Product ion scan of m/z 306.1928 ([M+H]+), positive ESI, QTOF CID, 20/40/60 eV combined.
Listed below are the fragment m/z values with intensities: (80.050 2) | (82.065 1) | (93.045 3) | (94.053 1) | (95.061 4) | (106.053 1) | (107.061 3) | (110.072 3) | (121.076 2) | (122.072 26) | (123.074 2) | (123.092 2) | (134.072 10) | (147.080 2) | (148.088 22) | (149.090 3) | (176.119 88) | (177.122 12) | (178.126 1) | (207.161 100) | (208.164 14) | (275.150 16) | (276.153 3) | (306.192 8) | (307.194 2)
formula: C15H23N5O2
fragments: 275.150 C14H19N4O2+, 207.161 C11H19N4+, 176.119 C10H14N3+, 148.088 C8H10N3+, 122.072 C6H8N3+
smiles: CNC(=O)CC(=O)N(C)C1CCCN(c2ccc(C)nn2)C1
